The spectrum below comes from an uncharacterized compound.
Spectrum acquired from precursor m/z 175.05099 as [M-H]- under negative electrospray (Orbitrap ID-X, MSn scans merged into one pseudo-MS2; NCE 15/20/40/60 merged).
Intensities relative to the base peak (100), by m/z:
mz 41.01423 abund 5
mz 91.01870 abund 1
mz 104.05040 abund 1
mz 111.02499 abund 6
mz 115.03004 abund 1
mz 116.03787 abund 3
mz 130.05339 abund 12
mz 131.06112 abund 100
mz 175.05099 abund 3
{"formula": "C9H8N2O2", "smiles": "Cc1ccc2[nH]nc(C(=O)O)c2c1"}
